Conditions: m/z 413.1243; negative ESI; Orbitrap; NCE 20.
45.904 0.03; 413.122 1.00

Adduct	[M-H]-
Formula	C22H22O8
